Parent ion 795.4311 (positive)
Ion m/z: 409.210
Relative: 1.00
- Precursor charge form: [2M+Na]+
- Enter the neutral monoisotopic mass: 386.2206
- What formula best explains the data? C22H30N2O4
- Instrument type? Bruker timsTOF Pro 2
- Which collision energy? 40 eV
- CCS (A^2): 282.9
